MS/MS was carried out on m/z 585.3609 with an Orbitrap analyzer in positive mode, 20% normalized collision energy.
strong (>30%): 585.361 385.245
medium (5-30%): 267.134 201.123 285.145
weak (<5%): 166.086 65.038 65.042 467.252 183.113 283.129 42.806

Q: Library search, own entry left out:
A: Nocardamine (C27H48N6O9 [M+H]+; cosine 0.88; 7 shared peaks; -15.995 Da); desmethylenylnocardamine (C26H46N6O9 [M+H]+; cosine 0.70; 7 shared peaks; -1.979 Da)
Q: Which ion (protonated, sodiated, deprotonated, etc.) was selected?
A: [M+H]+
Q: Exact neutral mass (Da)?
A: 584.3534
Q: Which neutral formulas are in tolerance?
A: C27H48N6O8 (+0.4 ppm), C21H49N10O7P (+2.2 ppm), C26H51F3N6OS2 (+3.1 ppm); 114 CHNOPSFCl formulas within 5 ppm
Q: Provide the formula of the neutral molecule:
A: C27H48N6O8
Q: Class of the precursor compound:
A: Phenylpropanoids and polyketides / Macrolactams
Q: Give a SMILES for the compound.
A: O=C1CCC(=O)NCCCCCN(O)C(=O)CCC(=O)NCCCCCN(O)C(=O)CCC(=O)NCCCCCN1
Q: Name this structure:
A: dehydroxynocardamine
Q: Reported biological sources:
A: Streptomyces lividans
